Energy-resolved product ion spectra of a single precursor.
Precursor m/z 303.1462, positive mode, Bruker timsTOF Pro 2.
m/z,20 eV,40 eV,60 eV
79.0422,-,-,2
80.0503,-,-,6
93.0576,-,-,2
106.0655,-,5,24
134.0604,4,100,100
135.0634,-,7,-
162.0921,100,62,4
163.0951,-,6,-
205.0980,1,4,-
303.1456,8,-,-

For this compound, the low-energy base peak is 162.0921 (C10H12NO+) and the high-energy base peak is 134.0604 (C8H8NO+).
adduct: [M+H]+
fragments: 162.0921 C10H12NO+; 134.0604 C8H8NO+; 106.0655 C7H8N+
formula: C15H18N4O3
smiles: Cc1conc1NC(=O)NC1CCCOC1c1ccncc1
